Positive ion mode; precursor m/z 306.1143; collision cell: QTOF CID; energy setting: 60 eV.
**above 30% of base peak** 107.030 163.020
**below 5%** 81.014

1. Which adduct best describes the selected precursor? [M+H]+
2. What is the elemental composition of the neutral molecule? C16H16FNO4
3. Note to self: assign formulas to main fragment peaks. 163.020 C9H4FO2+, 107.030 C7H4F+
4. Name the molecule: 3-[N-cyclopropyl-1-(5-fluoro-1-benzofuran-2-yl)formamido]-2-methylpropanoic acid
5. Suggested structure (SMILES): CC(CN(C(=O)c1cc2cc(F)ccc2o1)C1CC1)C(=O)O
